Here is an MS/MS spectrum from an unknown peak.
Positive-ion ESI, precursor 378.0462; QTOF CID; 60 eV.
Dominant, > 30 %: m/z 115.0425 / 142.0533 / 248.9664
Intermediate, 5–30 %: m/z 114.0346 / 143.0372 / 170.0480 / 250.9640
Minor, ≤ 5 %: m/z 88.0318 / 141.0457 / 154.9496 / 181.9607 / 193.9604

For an [M+H]+ ion, the uncharged species has mass 378.0462 - 1.0073 = 377.0389 Da.
Elemental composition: C16H16BrN3O3, +3.8 ppm, RDBE 10.
Key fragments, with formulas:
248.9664 C10H6BrN2O+, loss of C6H11NO2
170.0480 C10H6N2O+, loss of C6H11BrNO2
154.9496 C6H4Br+, loss of C10H13N3O3
142.0533 C9H6N2+, loss of C7H11BrNO3
141.0457 C9H5N2+, loss of C7H12BrNO3
Product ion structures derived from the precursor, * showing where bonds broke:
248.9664 *C(=O)c1ccn(-c2cccc(Br)c2)n1
170.0480 *C(=O)c1ccn(-c2cccc(*)c2)n1
154.9496 *c1cccc(Br)c1
142.0533 *c1cccc(-n2ccc(*)n2)c1
On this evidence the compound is 1-[1-(3-bromophenyl)-1H-pyrazole-3-carbonyl]piperidine-3-carboxylic acid (C16H16BrN3O3), SMILES O=C(O)C1CCCN(C(=O)c2ccn(-c3cccc(Br)c3)n2)C1.
